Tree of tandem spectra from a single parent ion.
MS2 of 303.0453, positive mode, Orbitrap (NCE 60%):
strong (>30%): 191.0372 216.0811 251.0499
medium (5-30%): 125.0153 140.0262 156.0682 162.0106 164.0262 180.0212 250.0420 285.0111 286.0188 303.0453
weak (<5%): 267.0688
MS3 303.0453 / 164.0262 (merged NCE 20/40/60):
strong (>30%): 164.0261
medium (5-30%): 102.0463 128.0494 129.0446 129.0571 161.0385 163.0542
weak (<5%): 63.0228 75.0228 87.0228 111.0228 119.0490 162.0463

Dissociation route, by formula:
C16H13Cl2N2+, minus C7H6ClN gives C9H7ClN+
ADDUCT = [M+H]+
FORMULA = C16H12Cl2N2
NAME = 7-chloro-3-(4-chlorobenzyl)-2-quinolinamine
SMILES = Nc1nc2cc(Cl)ccc2cc1Cc1ccc(Cl)cc1
